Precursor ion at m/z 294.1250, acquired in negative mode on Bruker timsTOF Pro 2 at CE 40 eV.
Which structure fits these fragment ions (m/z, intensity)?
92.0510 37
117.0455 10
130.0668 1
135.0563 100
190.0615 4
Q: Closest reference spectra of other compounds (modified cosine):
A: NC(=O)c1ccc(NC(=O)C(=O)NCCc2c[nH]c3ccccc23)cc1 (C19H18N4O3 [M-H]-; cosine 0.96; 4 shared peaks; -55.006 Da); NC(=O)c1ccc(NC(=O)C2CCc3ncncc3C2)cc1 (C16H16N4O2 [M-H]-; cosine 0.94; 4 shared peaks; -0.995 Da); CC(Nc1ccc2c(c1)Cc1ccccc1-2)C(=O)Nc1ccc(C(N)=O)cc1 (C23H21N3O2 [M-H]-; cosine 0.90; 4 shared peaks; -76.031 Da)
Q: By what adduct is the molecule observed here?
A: [M-H]-
Q: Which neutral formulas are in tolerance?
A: C9H19ClFN7O (-0.3 ppm), C17H17N3O2 (+0.7 ppm), C9H21N5O4S (+2.9 ppm), C16H22ClNO2 (-5.5 ppm), C10H22FN5S2 (+7.5 ppm); 24 CHNOPSFCl formulas within 10 ppm
Q: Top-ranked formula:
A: C17H17N3O2
Q: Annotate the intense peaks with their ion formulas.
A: 190.0615 C9H8N3O2-; 135.0563 C7H7N2O-; 117.0455 C7H5N2-; 92.0510 C6H6N-
Q: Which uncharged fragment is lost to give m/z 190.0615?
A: C8H8
Q: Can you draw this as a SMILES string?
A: NC(=O)c1ccc(NC(=O)C2Cc3ccccc3CN2)cc1
